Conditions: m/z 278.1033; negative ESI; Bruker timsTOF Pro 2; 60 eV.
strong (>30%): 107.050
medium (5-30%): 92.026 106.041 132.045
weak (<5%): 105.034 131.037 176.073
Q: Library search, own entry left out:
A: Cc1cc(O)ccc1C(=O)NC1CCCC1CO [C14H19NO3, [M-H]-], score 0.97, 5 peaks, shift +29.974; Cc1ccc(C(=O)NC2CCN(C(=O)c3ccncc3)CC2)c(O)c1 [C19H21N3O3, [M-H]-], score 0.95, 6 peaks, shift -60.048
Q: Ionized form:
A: [M-H]-
Q: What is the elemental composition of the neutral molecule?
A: C14H17NO5
Q: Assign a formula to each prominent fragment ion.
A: 132.045 C8H6NO-; 107.050 C7H7O-; 92.026 C6H4O-
Q: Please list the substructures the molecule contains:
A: carboxylic acid; amide; phenol; benzene ring; morpholine
Q: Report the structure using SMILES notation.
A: Cc1ccc(C(=O)N2CCOCC2CC(=O)O)c(O)c1
Q: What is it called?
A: 2-[4-(2-hydroxy-4-methylbenzoyl)morpholin-3-yl]acetic acid
